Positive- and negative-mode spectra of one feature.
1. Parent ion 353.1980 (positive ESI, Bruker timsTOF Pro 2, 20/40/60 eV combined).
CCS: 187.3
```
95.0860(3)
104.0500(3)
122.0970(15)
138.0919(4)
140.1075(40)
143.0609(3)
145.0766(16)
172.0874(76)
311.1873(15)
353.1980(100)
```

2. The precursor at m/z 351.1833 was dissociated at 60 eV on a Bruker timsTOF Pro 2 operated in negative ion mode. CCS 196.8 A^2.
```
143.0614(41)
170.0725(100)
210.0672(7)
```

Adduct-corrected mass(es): 352.1907 from 353.1980 as [M+H]+; 352.1906 from 351.1833 as [M-H]-.
- Candidate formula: C20H24N4O2
- Which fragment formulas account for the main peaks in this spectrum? from the [M-H]- precursor, 210.0672 C12H8N3O-; 170.0725 C10H8N3-
- Structure, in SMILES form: CC(=O)N1CCC(CCC(=O)Nc2cnc(-c3ccccc3)nc2)CC1
